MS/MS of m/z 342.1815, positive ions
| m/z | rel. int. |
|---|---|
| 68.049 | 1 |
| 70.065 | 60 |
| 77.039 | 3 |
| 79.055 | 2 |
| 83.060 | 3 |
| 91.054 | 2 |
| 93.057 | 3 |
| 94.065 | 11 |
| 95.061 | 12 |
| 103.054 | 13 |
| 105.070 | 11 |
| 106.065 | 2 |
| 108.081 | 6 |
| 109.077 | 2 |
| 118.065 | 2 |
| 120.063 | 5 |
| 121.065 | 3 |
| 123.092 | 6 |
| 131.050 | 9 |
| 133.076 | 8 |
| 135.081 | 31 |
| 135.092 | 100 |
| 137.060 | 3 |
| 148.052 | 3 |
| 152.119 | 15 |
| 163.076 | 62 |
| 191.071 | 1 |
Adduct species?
[M+H]+
Which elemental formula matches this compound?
C19H23N3O3
MS2 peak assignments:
163.076 C10H11O2+; 152.119 C8H14N3+; 135.092 C8H11N2+; 135.081 C9H11O+; 103.054 C8H7+; 95.061 C5H7N2+; 94.065 C6H8N+; 70.065 C4H8N+
Key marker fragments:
70.065 = pyrrolinium (proline/pyrrolidine immonium)
Inferred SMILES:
C1CCN(C(=O)C2COc3c(cccc3OC)C2)C1c1cnn(C)c1
Which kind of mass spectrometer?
Bruker timsTOF Pro 2
Energy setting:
40 eV
CCS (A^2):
169.9
